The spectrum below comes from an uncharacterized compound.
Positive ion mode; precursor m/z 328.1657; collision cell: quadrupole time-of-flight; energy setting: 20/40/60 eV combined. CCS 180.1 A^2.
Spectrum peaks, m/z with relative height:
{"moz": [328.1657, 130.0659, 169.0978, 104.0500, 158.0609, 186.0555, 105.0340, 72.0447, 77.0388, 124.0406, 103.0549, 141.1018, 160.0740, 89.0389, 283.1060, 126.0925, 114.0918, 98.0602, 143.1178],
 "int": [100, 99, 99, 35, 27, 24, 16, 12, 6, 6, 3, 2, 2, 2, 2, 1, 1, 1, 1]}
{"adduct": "[M+H]+", "neutral_mass": "327.1583", "precursor_ion": "C18H22N3O3+", "fragments": "186.0555 C11H8NO2+; 169.0978 C8H13N2O2+; 158.0609 C10H8NO+; 130.0659 C9H8N+; 124.0406 C6H6NO2+; 77.0388 C6H5+; 72.0447 C3H6NO+", "diagnostic_ions": "77.0388 = phenyl", "formula": "C18H21N3O3", "rdbe": "10", "groups": "amide, benzene ring, pyrrolidine", "smiles": "Cc1nc(-c2ccccc2)oc1C(=O)N1CCC(C(=O)N(C)C)C1", "name": "N,N-dimethyl-1-(4-methyl-2-phenyl-1,3-oxazole-5-carbonyl)pyrrolidine-3-carboxamide"}
